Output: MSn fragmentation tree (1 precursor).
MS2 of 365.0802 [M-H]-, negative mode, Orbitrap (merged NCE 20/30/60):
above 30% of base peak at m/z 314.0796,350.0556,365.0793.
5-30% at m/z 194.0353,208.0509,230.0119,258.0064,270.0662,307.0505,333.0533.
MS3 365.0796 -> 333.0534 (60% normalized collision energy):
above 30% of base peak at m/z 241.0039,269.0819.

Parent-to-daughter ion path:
C19H14ClN4O2- -(CH4O)-> C18H10ClN4O-
1. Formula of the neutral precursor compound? C19H15ClN4O2
2. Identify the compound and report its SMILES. COc1c(Cl)cc2c([nH]c3cnccc32)c1NC(=O)c1cccnc1C
